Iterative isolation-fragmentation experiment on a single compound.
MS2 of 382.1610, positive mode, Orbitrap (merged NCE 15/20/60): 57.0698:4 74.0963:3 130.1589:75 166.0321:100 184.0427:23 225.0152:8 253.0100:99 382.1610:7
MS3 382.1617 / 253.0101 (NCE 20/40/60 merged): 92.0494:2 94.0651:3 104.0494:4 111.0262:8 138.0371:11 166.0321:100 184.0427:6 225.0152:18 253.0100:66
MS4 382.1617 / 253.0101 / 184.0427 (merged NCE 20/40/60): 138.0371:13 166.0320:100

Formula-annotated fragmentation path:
C18H28N3O2S2+, minus C8H19N gives C10H9N2O2S2+
ADDUCT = [M+H]+
FORMULA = C18H27N3O2S2
SMILES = CCCCN(CCCC)C(=O)CSc1nc2sc(C)c(C)c2c(=O)[nH]1
